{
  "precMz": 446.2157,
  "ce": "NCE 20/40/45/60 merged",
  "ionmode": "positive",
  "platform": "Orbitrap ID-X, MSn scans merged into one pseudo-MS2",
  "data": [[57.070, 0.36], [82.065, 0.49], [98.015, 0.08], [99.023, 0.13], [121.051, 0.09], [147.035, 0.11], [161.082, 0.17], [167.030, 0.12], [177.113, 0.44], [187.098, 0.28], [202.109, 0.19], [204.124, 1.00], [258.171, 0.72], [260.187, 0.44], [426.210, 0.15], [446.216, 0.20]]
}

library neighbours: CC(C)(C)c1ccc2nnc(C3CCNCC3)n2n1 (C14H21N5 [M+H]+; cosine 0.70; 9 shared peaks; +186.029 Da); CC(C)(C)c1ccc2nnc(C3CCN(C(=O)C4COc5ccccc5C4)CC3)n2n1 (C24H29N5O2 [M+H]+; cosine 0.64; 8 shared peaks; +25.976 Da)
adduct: [M+H]+
formula: C23H26F3N5O
fragments: 258.171 C14H20N5+, 204.124 C10H14N5+, 82.065 C5H8N+
diagnostic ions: 57.070 = butyl cation
smiles: CC(C)(C)c1ccc2nnc(C3CCN(C(=O)Cc4cccc(C(F)(F)F)c4)CC3)n2n1
